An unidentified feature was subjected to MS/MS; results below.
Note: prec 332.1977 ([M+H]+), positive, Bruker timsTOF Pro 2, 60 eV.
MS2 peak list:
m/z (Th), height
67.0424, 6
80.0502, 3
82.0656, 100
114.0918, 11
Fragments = 114.0918 C6H12NO+; 82.0656 C5H8N+; 67.0424 C4H5N+
Formula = C18H25N3O3
Rdbe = 8
Smiles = COC1CC(C(=O)NCc2cccc(N3CCCC3=O)c2)N(C)C1
